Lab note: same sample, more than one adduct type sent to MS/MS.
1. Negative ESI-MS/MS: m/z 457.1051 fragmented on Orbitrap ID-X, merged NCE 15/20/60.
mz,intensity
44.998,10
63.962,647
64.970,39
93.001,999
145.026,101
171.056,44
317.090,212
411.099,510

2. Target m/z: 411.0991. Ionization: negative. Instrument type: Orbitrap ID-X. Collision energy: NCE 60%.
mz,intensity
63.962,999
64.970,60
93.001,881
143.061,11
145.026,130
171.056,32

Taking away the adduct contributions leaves 412.1069 from 457.1051 as [M+HCOO]-, 412.1064 from 411.0991 as [M-H]-.
- Give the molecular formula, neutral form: C19H19F3N2O3S
- Formula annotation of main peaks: from the [M-H]- precursor, 171.056 C10H7N2O-, 145.026 C7H4F3-, 93.001 C2H5O2S-, 64.970 HO2S-, 63.962 O2S-
- Elucidated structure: CCS(=O)(=O)N1CCCc2cc(NC(=O)c3ccccc3C(F)(F)F)ccc21
